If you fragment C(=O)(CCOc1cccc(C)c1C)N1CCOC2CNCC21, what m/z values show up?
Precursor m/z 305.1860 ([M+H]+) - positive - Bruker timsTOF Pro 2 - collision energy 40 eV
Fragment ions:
98.0604 13
105.0706 54
112.0763 36
129.1029 100
135.0810 91
165.1024 20
177.0915 26
183.1133 23
